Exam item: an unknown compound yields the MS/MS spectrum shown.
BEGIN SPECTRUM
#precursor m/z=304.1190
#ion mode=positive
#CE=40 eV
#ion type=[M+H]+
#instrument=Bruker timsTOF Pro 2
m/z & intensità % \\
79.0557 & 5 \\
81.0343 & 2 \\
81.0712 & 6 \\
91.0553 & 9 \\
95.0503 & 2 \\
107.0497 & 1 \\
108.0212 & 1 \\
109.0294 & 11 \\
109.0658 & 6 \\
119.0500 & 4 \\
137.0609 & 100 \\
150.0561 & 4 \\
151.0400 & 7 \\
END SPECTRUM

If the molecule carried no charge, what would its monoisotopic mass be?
303.1107
Q: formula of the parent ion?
C16H18NO5+
Product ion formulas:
151.0400 C8H7O3+, 137.0609 C8H9O2+, 119.0500 C8H7O+, 109.0658 C7H9O+, 109.0294 C6H5O2+, 91.0553 C7H7+, 81.0712 C6H9+, 79.0557 C6H7+
What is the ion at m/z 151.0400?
C8H7O3+
How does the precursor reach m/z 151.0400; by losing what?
C8H11NO2
Candidate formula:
C16H17NO5
How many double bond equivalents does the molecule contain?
9
functional_groups:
carboxylic acid, amide, methoxy, benzene ring, furan
Which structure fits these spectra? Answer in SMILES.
CCCc1occc1C(=O)Nc1ccc(C(=O)O)c(OC)c1
